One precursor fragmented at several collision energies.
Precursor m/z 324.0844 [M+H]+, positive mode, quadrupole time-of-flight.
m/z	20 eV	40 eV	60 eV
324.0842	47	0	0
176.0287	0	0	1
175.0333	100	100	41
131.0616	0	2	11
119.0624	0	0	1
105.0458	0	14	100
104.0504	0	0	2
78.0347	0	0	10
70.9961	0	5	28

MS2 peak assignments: 175.0333 C9H7N2S+; 78.0347 C5H4N+; 70.9961 C3H3S+. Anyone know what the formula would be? C14H17N3O2S2. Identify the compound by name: 2-[({[2-(pyridin-2-yl)-1,3-thiazol-4-yl]methyl}amino)methyl]-1lambda6-thiolane-1,1-dione. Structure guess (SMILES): c1cccnc1-c1nc(CNCC2CCCS2(=O)=O)cs1.
